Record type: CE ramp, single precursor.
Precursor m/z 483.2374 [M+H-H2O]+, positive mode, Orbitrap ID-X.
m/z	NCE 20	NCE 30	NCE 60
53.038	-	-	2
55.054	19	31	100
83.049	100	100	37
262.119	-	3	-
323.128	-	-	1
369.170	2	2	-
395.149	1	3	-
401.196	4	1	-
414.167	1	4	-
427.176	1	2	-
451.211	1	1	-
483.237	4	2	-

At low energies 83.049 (C5H7O+) dominates the spectrum; 55.054 (C4H7+) does so at high energies.
- Write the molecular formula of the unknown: C28H36O8
- NPClassifier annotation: Shikimates and Phenylpropanoids / Lignans
- Structural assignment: CC=C(C)C(=O)Oc1c(OC)c(OC)cc2c1-c1c(cc(OC)c(OC)c1OC)CC(C)(O)C(C)C2
